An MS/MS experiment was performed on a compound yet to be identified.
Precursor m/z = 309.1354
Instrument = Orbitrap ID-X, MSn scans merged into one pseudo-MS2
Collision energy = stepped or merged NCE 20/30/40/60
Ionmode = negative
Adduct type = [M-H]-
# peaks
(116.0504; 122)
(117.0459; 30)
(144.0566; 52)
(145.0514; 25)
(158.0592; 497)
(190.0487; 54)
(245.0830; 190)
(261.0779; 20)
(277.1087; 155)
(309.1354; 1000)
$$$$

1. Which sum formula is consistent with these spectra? C17H18N4O2
2. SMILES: COc1ccccc1C(CNc1ncnc2cnccc12)OC
